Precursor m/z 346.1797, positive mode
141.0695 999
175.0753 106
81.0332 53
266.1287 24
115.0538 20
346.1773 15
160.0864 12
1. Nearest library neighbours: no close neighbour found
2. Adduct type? [M+H]+
3. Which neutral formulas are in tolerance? C15H27N3O4S (+0.6 ppm), C15H24F5NO2 (-0.9 ppm), C23H23NO2 (-1.3 ppm), C14H29ClFNO5 (+1.7 ppm), C11H26F2N5O3P (-5.0 ppm); 23 CHNOPSFCl formulas within 5 ppm
4. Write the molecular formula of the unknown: C23H23NO2
5. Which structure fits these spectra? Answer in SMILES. c12ccc(C(=O)N(C)Cc3cccc4ccccc34)cc1CC(C)(C)O2
6. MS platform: Orbitrap ID-X
7. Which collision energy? 60% (normalized)
